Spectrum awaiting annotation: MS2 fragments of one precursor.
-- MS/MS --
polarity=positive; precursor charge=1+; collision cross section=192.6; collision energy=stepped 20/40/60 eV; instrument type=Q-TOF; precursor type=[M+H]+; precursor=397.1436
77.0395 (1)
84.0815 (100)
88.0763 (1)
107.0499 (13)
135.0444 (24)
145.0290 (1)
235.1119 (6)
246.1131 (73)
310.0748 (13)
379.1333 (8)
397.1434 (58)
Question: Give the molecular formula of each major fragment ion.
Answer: 246.1131 C14H16NO3+, 135.0444 C8H7O2+, 84.0815 C5H10N+
Question: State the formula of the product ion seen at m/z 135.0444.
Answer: C8H7O2+
Question: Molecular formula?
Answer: C18H24N2O6S
Question: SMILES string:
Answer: O=C(O)c1ccc(CC(=O)N2CCCC(S(=O)(=O)N3CCOCC3)C2)cc1
